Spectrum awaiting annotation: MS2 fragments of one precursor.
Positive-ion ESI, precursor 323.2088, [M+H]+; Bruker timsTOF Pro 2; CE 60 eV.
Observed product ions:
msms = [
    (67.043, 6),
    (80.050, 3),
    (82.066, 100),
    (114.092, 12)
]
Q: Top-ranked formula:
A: C16H26N4O3
Q: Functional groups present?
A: amide; methoxy; tertiary amine; piperazine; pyrrolidine
Q: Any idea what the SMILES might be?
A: COC1CC(C(=O)N2CCN(Cc3cc(C)no3)CC2)N(C)C1
